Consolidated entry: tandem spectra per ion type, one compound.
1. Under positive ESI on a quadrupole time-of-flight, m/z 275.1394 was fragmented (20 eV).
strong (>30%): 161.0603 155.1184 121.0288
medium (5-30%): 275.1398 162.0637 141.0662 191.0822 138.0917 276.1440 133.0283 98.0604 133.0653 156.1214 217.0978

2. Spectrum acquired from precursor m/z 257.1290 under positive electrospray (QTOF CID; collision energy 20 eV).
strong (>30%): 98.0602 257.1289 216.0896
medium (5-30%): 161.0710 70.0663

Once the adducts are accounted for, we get 274.1321 from 275.1394 as [M+H]+, 274.1323 from 257.1290 as [M+H-H2O]+.
FORMULA	C15H18N2O3
FRAGMENTS	from the [M+H]+ precursor, 191.0822 C10H11N2O2+; 161.0603 C10H9O2+; 141.0662 C6H9N2O2+; 138.0917 C8H12NO+; 121.0288 C7H5O2+
SMILES	C=CCOc1ccccc1C(=O)NCC1CCC(=O)N1
